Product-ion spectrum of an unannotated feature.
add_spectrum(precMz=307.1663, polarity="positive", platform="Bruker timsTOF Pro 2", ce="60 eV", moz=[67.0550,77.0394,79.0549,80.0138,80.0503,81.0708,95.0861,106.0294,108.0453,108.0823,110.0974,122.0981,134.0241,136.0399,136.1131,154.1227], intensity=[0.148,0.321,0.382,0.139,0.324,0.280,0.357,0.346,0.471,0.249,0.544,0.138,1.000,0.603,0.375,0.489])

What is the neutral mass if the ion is [M+H]+? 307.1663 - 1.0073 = 306.1590 Da.
Against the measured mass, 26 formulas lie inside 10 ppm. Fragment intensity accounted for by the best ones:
C9H22N8O2S +1.2 ppm, 68%
C16H22N2O4 +3.5 ppm, 100%
C14H19FN6O -4.6 ppm, 100%
C10H23N6O3P +6.9 ppm, 68%
C16H23ClN4 -6.9 ppm, 74%
Fragment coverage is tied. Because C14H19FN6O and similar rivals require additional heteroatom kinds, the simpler C16H22N2O4 is chosen (+3.5 ppm; RDBE 7).
Annotated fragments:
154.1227 C9H16NO+, loss of C7H7NO3
136.1131 C9H14N+, loss of C7H9NO4
136.0399 C7H6NO2+, loss of C9H17NO2
134.0241 C7H4NO2+, loss of C9H19NO2
110.0974 C7H12N+, loss of C9H11NO4
108.0453 C6H6NO+, loss of C10H17NO3
79.0549 C6H7+, loss of C10H16N2O4
Here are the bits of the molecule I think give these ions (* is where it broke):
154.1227 *C(=O)CCC1CCCCN1C
110.0974 *CC1CCCCN1C
108.0453 *Nc1ccc(O)c(*)c1
Taken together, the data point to CN1CCCCC1CCC(=O)Nc1ccc(O)c(C(=O)O)c1 (C16H22N2O4).
